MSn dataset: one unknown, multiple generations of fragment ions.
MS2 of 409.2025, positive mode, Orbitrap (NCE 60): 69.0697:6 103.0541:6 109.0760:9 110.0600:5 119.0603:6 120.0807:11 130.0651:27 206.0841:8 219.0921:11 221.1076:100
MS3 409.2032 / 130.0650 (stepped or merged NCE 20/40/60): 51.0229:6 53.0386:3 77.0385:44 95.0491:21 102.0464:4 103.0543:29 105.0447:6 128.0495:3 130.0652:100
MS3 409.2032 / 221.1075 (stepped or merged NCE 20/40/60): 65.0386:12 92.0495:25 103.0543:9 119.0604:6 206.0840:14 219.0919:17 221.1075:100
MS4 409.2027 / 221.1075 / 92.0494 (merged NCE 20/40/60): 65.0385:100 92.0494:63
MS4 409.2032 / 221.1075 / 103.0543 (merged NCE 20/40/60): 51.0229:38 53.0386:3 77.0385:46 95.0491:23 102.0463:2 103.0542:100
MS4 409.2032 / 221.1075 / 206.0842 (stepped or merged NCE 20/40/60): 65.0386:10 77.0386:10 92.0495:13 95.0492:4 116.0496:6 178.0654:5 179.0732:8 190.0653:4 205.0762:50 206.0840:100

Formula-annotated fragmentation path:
C26H25N4O+, minus C17H17N3O gives C9H8N+
C26H25N4O+, minus C11H12N2O gives C15H13N2+, minus C7H6N2 gives C8H7+
C26H25N4O+, minus C11H12N2O gives C15H13N2+, minus CH3 gives C14H10N2+
{"adduct": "[M+H]+", "formula": "C26H24N4O", "smiles": "O=C(CCn1ccc2ccccc21)NC(Cc1ccccc1)c1nc2ccccc2[nH]1"}
